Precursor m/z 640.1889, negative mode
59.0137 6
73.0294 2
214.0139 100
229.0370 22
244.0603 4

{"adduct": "[M+HCOO]-", "formula": "C27H33NO14", "class": "Carbohydrates and carbohydrate conjugates", "smiles": "COc1c2ccoc2nc2c(OC)c(OC3OC(C)C(O)C(OC4OC(CO)C(O)C(O)C4O)C3OC(C)=O)ccc12", "name": "Haplosidine", "main_genus": "Haplophyllum", "instrument": "Orbitrap ID-X", "collision_energy": "NCE 60"}
